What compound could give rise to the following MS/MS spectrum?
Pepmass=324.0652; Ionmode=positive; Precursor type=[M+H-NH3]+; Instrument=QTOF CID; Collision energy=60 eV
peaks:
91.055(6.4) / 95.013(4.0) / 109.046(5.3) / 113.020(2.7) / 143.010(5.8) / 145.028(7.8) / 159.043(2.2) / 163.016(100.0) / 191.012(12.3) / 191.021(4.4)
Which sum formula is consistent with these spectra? C16H12F4N2O2
Q: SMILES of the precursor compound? NC(=O)C(NC(=O)c1ccc(F)c(C(F)(F)F)c1)c1ccccc1
